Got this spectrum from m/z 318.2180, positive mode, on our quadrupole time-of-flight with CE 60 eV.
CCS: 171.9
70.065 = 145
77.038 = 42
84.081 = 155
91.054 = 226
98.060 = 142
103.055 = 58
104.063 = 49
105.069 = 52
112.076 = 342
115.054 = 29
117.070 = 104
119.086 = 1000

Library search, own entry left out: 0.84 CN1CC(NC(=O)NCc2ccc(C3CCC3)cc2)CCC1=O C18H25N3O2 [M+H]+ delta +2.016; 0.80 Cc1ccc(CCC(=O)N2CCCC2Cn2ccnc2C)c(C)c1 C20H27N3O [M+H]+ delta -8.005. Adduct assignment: [M+H]+. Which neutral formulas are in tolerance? C18H27N3O2 (+1.2 ppm), C8H25F2N9O2 (+2.5 ppm), C17H32ClNO2 (-4.5 ppm), C15H31N3O2S (-9.4 ppm); 12 CHNOPSFCl formulas within 10 ppm. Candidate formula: C18H27N3O2. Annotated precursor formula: C18H28N3O2+. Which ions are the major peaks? 119.086 C9H11+; 117.070 C9H9+; 112.076 C6H10NO+; 103.055 C8H7+; 98.060 C5H8NO+; 91.054 C7H7+; 84.081 C5H10N+; 70.065 C4H8N+. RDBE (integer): 7. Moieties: lactam; urea; benzene ring. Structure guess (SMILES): Cc1cc(C)cc(CC(C)NC(=O)NC2CCC(=O)N(C)C2)c1.
